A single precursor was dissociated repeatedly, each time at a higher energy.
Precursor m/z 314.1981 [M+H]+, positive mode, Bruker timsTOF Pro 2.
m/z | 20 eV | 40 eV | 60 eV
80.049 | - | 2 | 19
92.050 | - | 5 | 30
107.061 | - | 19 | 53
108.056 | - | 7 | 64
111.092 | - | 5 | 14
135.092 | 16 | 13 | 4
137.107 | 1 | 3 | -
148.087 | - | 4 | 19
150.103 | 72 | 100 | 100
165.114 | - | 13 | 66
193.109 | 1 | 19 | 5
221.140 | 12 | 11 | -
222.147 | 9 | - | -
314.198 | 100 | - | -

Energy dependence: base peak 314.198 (C17H24N5O+) at low CE -> 150.103 (C8H12N3+) at high CE.
{"formula": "C17H23N5O", "smiles": "c1cccnc1CN(CC)C1CCCN(c2cnn(C)c2)C1=O"}
